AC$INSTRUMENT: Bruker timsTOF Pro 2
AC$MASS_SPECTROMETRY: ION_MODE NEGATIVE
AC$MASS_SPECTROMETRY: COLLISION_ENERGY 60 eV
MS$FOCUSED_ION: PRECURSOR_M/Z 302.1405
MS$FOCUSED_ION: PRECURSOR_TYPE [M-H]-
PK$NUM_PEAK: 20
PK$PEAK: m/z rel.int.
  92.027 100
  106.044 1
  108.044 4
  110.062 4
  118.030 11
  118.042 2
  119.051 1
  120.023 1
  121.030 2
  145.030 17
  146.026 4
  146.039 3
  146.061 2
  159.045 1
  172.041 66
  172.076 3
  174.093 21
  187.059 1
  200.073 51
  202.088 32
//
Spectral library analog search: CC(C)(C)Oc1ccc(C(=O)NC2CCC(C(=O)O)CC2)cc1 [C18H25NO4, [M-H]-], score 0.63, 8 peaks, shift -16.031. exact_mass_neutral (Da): 303.1471. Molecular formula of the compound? C17H21NO4. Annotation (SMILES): c1cc(C(=O)N2CCCCC2C(=O)O)ccc1OCC1CC1.
